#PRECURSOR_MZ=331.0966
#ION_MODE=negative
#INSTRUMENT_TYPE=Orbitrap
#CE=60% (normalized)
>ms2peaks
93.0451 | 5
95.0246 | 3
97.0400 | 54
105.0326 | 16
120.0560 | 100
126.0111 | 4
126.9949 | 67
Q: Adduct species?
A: [M-H]-
Q: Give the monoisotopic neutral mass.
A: 332.1040
Q: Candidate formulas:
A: C16H17ClN4O2 (-0.4 ppm), C16H16F4O3 (+1.0 ppm), C14H13FN6O3 (+1.7 ppm), C11H20ClF3N4S (-3.2 ppm), C14H21O7P (+4.2 ppm); 39 CHNOPSFCl formulas within 5 ppm
Q: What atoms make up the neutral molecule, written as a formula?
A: C16H17ClN4O2
Q: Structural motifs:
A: amide, benzene ring, imidazole, pyrazole, aryl chloride
Q: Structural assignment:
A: Cc1cc2n(CCNC(=O)COc3ccc(Cl)cc3)ccn2n1
